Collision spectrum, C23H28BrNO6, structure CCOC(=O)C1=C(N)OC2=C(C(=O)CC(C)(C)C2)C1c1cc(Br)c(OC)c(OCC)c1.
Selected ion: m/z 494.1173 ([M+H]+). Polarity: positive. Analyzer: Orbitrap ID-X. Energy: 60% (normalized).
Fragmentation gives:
m/z 83.049 <313> C5H7O+; 86.024 <181> C3H4NO2+; 124.052 <95> C7H8O2+; 134.024 <228> C7H4NO2+; 146.060 <73> C9H8NO+; 162.019 <169> C8H4NO3+; 178.050 <87> C9H8NO3+; 187.947 <104>; 217.050 <146> C12H9O4+; 218.081 <999> C12H12NO3+; 236.092 <132> C12H14NO4+; 238.958 <71>; 246.089 <73> C14H14O4+; 271.133 <67> C17H19O3+; 273.112 <266>; 301.144 <200> C18H21O4+.
